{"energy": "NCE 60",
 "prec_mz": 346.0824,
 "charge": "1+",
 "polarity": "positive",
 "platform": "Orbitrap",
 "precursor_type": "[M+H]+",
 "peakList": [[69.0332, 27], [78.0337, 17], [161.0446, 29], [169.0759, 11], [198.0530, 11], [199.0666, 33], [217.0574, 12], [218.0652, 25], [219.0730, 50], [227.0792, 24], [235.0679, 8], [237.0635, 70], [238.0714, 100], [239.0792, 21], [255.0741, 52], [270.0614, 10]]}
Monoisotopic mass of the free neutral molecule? 345.0759. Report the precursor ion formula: C14H15F3N3O2S+. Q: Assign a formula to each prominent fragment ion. 239.0792 C12H10F3N2+, 237.0635 C12H8F3N2+, 219.0730 C12H9F2N2+, 217.0574 C12H7F2N2+, 199.0666 C12H8FN2+, 169.0759 C11H9N2+, 78.0337 C5H4N+. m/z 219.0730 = C12H9F2N2+. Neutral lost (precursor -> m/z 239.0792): C2H5NO2S. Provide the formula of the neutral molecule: C14H14F3N3O2S. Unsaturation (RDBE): 8. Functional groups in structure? aniline nitrogen; sulfonamide; benzene ring; pyridine; trifluoromethyl. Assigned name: N,N-dimethyl-6-[3-(trifluoromethyl)anilino]-3-pyridinesulfonamide. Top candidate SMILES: CN(C)S(=O)(=O)c1ccc(Nc2cccc(C(F)(F)F)c2)nc1.
